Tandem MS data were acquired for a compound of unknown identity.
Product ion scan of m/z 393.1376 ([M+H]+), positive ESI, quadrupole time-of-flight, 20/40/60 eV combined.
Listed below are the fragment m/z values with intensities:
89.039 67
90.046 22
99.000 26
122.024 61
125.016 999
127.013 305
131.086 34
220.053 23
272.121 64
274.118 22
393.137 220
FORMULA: C23H21ClN2O2
NAME: 1-[(2-chlorophenyl)methyl]-6-oxo-N-[(1-phenylcyclopropyl)methyl]-1,6-dihydropyridine-3-carboxamide
SMILES: c1cccc(Cl)c1Cn1cc(C(=O)NCC2(c3ccccc3)CC2)ccc1=O
